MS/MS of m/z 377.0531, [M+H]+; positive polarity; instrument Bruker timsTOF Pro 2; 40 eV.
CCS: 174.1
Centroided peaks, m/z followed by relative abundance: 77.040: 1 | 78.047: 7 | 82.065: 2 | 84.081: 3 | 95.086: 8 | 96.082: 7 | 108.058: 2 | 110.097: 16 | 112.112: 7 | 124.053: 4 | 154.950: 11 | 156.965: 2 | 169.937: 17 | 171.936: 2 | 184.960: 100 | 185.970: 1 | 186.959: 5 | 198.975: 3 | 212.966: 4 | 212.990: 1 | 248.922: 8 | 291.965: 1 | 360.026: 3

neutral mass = 376.0456
precursor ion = C14H22BrN2O3S+
fragments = 184.960 C7H6BrO+; 169.937 C6H3BrO+; 110.097 C7H12N+
diagnostic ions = 84.081 = tetrahydropyridinium (piperidine type)
formula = C14H21BrN2O3S
rdbe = 5
groups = methoxy, primary amine, sulfonamide, benzene ring, piperidine, aryl bromide
smiles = COc1ccc(Br)c(S(=O)(=O)N2CCCCC2C(C)N)c1
